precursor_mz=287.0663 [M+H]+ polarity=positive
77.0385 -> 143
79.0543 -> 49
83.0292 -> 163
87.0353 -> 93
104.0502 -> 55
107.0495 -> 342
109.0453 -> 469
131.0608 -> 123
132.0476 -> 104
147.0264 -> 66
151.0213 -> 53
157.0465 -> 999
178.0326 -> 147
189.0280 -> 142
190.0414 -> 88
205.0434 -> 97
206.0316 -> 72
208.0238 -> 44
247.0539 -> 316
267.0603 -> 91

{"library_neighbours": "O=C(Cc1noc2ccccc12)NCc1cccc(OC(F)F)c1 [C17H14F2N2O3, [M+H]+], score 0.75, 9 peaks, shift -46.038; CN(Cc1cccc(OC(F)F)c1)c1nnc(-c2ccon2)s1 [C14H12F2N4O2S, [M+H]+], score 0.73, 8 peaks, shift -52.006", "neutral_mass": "286.0588", "candidate_formulas": "C12H12F2N2O2S (+0.9 ppm), C11H11FN2O6 (-3.8 ppm), C8H19N2O3PS2 (+5.4 ppm), C11H17ClF2O2S (-5.5 ppm); 45 CHNOPSFCl formulas within 10 ppm", "formula": "C12H12F2N2O2S", "precursor_ion": "C12H13F2N2O2S+", "smiles": "Cc1nnc(CSCc2cccc(OC(F)F)c2)o1", "name": "2-[({[3-(difluoromethoxy)phenyl]methyl}sulfanyl)methyl]-5-methyl-1,3,4-oxadiazole", "instrument": "Bruker timsTOF Pro 2", "collision_energy": "20/40/60 eV combined", "ccs": "151.1"}
